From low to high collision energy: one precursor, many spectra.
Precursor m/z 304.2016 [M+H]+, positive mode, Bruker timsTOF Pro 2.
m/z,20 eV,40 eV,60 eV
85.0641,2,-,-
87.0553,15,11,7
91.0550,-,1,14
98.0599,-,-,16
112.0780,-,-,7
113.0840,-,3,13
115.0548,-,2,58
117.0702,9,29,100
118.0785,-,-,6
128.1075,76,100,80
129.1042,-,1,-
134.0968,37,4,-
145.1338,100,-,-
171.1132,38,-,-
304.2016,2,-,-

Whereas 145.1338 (C7H17N2O+) is the most intense fragment under gentle conditions, 117.0702 (C9H9+) prevails under harsh ones.
Determine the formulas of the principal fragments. 171.1132 C8H15N2O2+, 145.1338 C7H17N2O+, 134.0968 C9H12N+, 128.1075 C7H14NO+, 117.0702 C9H9+, 115.0548 C9H7+, 113.0840 C6H11NO+, 98.0599 C5H8NO+. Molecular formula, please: C17H25N3O2. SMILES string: CC(C)(C)C(=O)NCCNC(=O)NC1Cc2ccccc2C1. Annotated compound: N-(2-{[(2,3-dihydro-1H-inden-2-yl)carbamoyl]amino}ethyl)-2,2-dimethylpropanamide.
